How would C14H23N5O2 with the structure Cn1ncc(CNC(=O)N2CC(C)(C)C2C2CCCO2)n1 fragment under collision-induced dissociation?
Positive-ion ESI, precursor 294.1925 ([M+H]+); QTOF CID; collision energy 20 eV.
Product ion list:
strong (>30%): 156.139 [C9H18NO+] 294.193 [C14H24N5O2+] 139.112 [C9H15O+] 182.118 [C10H16NO2+] 138.128 [C9H16N+]
medium (5-30%): 111.044 [C6H7O2+] 96.056 [C4H6N3+] 154.123 [C9H16NO+] 113.083 [C4H9N4+] 71.050 [C4H7O+]
weak (<5%): 97.065 [C6H9O+] 114.091 [C6H12NO+] 93.070 [C7H9+] 85.065 [C5H9O+] 112.076 [C6H10NO+] 109.102 [C8H13+]
